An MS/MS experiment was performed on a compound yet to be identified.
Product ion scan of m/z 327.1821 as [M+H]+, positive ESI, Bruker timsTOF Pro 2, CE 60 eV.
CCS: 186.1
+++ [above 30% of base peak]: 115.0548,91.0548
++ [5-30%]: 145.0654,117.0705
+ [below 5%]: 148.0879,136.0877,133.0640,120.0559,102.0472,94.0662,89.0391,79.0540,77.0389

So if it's [M+H]+, the molecule itself is 327.1821 - 1.0073 = 326.1748 Da.
Elemental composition C18H22N4O2 (+1.7 ppm, RDBE 10), picked from 34 formulas within 10 ppm.
Can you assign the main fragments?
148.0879 C8H10N3+, loss of C10H13NO2
145.0654 C10H9O+, loss of C8H14N4O
133.0640 C9H9O+, loss of C9H14N4O
117.0705 C9H9+, loss of C9H14N4O2
115.0548 C9H7+, loss of C9H16N4O2
91.0548 C7H7+, loss of C11H16N4O2; benzyl/tropylium
89.0391 C7H5+, loss of C11H18N4O2
Best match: c1(C2CC(O)C(CNC(=O)c3cccc(C4CC4)c3)C2)nnc[nH]1 [C18H22N4O2]
